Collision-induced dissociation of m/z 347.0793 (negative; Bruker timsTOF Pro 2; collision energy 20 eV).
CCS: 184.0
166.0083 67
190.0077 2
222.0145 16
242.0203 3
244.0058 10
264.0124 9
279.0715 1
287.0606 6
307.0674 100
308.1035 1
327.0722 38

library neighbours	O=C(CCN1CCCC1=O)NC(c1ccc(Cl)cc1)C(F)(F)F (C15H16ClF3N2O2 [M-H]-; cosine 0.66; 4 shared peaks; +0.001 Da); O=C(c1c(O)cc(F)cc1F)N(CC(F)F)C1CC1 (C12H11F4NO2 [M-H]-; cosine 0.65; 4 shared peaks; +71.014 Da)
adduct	[M-H]-
formula	C13H15F3N4O2S
precursor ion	C13H14F3N4O2S-
fragments	327.0722 C13H13F2N4O2S-, 307.0674 C13H12FN4O2S-, 166.0083 C6H4N3OS-
groups	amide, pyrimidine, trifluoromethyl
smiles	Cc1nsc2ncn(CC(=O)N(CC(F)(F)F)C(C)C)c(=O)c12
